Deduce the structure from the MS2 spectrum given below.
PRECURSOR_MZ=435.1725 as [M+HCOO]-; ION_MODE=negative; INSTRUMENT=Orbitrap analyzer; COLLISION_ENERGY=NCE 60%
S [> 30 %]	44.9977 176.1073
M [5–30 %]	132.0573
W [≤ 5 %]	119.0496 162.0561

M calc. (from [M+HCOO]-): 435.1725 - 44.9982 = 390.1743 Da
formula_candidates=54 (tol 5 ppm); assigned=C21H24F2N2O3; error=-3.1 ppm; rdbe=10
Assign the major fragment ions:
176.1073 C11H14NO-, loss of C11H11F2NO4
132.0573 C9H8O-, loss of C13H17F2N2O4
119.0496 C8H7O-, loss of C14H18F2N2O4
Substructures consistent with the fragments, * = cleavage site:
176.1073 *N1CCC(c2ccc(O)cc2)CC1
Annotated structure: N-{1-[3-(difluoromethoxy)phenyl]ethyl}-4-(4-hydroxyphenyl)piperidine-1-carboxamide (C21H24F2N2O3), CC(NC(=O)N1CCC(c2ccc(O)cc2)CC1)c1cccc(OC(F)F)c1
